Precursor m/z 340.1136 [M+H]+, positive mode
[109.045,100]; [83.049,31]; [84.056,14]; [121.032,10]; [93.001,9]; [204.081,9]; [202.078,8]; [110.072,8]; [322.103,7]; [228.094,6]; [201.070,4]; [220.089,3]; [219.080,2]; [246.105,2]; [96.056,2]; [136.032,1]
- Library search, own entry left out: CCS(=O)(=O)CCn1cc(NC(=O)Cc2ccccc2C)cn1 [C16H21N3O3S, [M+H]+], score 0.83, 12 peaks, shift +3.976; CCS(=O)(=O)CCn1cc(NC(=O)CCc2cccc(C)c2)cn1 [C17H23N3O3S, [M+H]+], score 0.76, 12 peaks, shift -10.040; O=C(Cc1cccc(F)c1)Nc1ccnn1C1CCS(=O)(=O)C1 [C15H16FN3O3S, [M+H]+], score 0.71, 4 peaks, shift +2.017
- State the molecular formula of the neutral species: C15H18FN3O3S
- Can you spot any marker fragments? 109.045 = fluorobenzyl
- Any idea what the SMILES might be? CCS(=O)(=O)CCn1ccc(NC(=O)Cc2cccc(F)c2)n1
- MS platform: Bruker timsTOF Pro 2
- Energy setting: 40 eV
- CCS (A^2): 179.4
